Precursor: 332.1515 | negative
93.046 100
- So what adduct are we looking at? [M-H]-
- what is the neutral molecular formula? C19H19N5O
- Exercise: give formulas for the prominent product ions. 93.046 C5H5N2-
- How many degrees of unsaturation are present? 13
- Structure, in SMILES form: Cc1nnccc1C(=O)Nc1ccc(-c2cn3c(n2)CCCC3)cc1
- Name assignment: N-(4-{5H,6H,7H,8H-imidazo[1,2-a]pyridin-2-yl}phenyl)-3-methylpyridazine-4-carboxamide
- Instrument: Bruker timsTOF Pro 2
- Energy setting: 60 eV
- CCS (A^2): 219.7
